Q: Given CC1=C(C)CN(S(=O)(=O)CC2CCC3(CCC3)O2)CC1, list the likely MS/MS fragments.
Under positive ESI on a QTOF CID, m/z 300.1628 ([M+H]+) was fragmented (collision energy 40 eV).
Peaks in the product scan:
79.0553   1000 = C6H7+
107.0864   410 = C8H11+
95.0864   360 = C7H11+
91.0552   307 = C7H7+
77.0395   225 = C6H5+
93.0706   111 = C7H9+
105.0705   104 = C8H9+
81.0707   82 = C6H9+
96.0838   63
110.0976   63 = C7H12N+
111.0814   56 = C7H11O+
119.0859   55
CCS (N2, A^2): 163.9
